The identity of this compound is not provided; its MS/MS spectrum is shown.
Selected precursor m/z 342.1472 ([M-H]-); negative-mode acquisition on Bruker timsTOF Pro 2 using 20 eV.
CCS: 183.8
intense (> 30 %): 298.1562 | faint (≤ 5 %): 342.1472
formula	C18H21N3O4
rdbe	10
smiles	O=C(CC1CCCCO1)NCc1cccc(-n2ccc(C(=O)O)n2)c1
